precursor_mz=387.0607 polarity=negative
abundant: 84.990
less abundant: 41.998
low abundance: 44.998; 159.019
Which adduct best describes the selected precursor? [M+HCOO]-. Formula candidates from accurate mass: C14H21Cl2FO2S (+0.5 ppm), C15H19ClN2OS2 (-0.7 ppm), C15H10F4N2O3 (-0.8 ppm), C11H16ClFN2O7 (-1.5 ppm), C11H20FN2O3PS2 (-3.5 ppm); 63 CHNOPSFCl formulas within 5 ppm. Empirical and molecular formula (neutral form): C15H10F4N2O3. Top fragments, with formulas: 84.990 CF3O-, 41.998 CNO-. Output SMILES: NC(=O)c1cc(NC(=O)c2ccccc2OC(F)(F)F)ccc1F. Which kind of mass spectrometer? Orbitrap ID-X. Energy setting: 60% (normalized).
